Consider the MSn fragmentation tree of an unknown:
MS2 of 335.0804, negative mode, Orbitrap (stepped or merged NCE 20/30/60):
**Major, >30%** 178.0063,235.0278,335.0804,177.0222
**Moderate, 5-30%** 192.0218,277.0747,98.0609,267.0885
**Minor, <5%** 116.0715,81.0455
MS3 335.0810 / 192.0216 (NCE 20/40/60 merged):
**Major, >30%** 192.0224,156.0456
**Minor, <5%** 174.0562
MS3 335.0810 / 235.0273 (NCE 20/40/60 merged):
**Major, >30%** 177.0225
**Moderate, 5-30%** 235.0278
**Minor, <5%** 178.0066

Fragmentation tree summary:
C16H16ClN2O4-, minus C6H9NO3 gives C10H7ClNO-
C16H16ClN2O4-, minus C5H8O2 gives C11H8ClN2O2-
Adduct	[M-H]-
Formula	C16H17ClN2O4
Smiles	c12ncccc1c(Cl)ccc2OCC(=O)NCCCCC(=O)O
